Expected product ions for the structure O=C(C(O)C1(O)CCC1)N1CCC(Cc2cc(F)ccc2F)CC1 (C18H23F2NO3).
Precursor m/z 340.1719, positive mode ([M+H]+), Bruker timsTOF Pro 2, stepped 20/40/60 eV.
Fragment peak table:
83.050 (64) 127.036 (999) 133.046 (82) 134.097 (32) 141.052 (89) 153.052 (346) 167.068 (46) 210.110 (70) 212.125 (471) 238.104 (717) 240.120 (56) 262.141 (52) 276.156 (139) 304.152 (309) 322.162 (761) 340.173 (357)
